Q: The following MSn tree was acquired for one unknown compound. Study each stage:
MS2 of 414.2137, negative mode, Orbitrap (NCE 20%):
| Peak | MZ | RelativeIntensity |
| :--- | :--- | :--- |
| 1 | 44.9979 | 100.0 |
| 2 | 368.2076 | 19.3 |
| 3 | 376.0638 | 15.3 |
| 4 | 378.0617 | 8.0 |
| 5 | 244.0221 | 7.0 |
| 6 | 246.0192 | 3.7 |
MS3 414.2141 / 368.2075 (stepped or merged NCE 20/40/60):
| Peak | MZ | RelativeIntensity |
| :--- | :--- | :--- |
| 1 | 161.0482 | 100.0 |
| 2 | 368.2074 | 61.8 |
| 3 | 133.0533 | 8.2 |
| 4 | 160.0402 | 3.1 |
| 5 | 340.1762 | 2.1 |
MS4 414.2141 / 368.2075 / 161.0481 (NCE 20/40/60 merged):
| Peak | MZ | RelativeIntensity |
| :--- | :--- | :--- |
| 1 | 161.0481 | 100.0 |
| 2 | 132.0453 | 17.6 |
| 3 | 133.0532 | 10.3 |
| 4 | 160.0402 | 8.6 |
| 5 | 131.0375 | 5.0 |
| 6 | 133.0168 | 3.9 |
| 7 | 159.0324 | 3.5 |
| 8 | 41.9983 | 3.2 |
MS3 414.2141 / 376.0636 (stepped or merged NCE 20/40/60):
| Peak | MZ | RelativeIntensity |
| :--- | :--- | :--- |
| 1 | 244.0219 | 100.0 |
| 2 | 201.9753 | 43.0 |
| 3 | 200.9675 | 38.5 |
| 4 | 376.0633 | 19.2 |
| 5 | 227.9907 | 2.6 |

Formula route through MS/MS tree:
C21H28N5O4-, minus CH2O2 gives C20H26N5O2-, minus C11H19N4 gives C9H7NO2-
- Adduct: [M+HCOO]-
- What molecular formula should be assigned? C20H27N5O2
- Class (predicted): Quinolines and derivatives / Quinolones and derivatives
- Structure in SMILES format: O=C1CCc2cc(OCCCCc3nnnn3C3CCCCC3)ccc2N1
- Name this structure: cilostazol
